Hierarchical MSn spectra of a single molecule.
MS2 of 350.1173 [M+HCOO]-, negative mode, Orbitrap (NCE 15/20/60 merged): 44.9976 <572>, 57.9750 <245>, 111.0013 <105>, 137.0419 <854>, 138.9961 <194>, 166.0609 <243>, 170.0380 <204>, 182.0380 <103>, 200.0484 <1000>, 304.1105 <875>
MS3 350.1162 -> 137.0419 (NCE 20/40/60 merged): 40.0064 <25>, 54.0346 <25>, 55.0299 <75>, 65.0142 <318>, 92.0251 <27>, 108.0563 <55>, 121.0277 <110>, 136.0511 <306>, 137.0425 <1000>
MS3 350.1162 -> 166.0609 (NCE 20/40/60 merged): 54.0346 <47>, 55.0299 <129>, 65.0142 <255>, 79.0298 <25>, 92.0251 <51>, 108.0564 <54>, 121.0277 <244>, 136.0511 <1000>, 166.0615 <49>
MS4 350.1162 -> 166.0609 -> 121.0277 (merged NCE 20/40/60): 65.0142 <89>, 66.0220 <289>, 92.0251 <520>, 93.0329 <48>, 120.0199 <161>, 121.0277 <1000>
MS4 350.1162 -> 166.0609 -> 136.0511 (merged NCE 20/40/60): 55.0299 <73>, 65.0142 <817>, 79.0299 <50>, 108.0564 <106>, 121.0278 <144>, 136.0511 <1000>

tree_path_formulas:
C16H20N3O4S- -(C9H12O2S)-> C7H8N3O2- -(C2H5O)-> C5H3N3O-
C16H20N3O4S- -(C9H12O2S)-> C7H8N3O2- -(CH2O)-> C6H6N3O-
formula	C15H19N3O2S
smiles	CNC(=O)Cn1c(CO)cnc1SCc1ccccc1C
